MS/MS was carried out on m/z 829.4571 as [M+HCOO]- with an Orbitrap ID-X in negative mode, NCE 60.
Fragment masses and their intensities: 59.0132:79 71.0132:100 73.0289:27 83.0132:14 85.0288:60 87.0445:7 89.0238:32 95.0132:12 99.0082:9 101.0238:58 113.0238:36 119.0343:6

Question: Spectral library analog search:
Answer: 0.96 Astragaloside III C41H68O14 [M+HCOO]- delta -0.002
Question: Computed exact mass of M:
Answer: 784.4609
Question: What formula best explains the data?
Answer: C41H68O14
Question: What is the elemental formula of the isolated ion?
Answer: C42H69O16-
Question: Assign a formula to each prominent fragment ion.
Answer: 113.0238 C5H5O3-, 101.0238 C4H5O3-, 85.0288 C4H5O2-, 71.0132 C3H3O2-, 59.0132 C2H3O2-
Question: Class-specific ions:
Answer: 113.0238 = hexuronic-acid or hexose ring fragment; 59.0132 = acetate or sugar cross-ring ion
Question: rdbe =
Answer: 8
Question: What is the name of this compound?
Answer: Isoastragaloside IV
Question: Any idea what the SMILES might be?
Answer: CC(C)(OC1OC(CO)C(O)C(O)C1O)C1CCC(C)(C2C(O)CC3(C)C4CC(O)C5C(C)(C)C(OC6OCC(O)C(O)C6O)CCC56CC46CCC23C)O1
